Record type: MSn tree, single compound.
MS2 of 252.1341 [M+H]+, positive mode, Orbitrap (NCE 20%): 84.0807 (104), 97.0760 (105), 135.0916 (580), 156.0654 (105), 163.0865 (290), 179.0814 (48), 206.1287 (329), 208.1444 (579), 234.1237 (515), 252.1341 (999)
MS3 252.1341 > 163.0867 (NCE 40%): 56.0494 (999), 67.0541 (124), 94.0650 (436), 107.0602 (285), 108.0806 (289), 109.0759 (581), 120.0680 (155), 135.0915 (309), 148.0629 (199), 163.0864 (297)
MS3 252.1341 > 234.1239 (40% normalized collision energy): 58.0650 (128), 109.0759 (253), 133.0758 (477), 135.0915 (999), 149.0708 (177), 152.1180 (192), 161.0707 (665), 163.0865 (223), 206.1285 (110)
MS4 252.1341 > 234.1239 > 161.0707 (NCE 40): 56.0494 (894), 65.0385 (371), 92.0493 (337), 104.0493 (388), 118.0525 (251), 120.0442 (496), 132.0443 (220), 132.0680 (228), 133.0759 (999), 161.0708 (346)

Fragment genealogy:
C12H18N3O3+ -(C3H7NO2)-> C9H11N2O+
C12H18N3O3+ -(H2O)-> C12H16N3O2+ -(C3H7NO)-> C9H9N2O+
Q: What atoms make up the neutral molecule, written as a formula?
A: C12H17N3O3
Q: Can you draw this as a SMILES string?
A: CCN1C(=O)CC(C(=O)O)C1c1cnn(C)c1C
